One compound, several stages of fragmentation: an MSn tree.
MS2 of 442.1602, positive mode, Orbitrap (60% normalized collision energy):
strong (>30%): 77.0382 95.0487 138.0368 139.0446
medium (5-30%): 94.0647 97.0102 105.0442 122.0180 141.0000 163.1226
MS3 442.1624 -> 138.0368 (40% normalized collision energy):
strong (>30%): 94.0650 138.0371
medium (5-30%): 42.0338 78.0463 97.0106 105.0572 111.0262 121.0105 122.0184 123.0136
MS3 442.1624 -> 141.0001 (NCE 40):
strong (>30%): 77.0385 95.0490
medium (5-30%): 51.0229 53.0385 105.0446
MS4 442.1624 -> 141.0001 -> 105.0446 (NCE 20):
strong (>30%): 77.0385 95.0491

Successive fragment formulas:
C23H28N3O2S2+ -(C16H20N2O2S)-> C7H8NS+
C23H28N3O2S2+ -(C17H23N3S)-> C6H5O2S+
ADDUCT: [M+H]+
FORMULA: C23H27N3O2S2
SMILES: CC(NS(=O)(=O)c1ccccc1)C(c1cccs1)N1CCN(c2ccccc2)CC1
